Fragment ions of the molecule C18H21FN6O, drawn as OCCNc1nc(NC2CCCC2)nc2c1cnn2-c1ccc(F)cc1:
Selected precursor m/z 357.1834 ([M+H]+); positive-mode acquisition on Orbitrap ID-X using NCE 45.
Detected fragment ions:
289.1207|1.00[C13H14FN6O+] 271.1102|0.22[C13H12FN6+] 247.0987|0.11 272.0941|0.06[C13H11FN5O+] 203.0724|0.05 69.0695|0.05[C5H9+] 229.0882|0.04 357.1830|0.03[C18H22FN6O+]
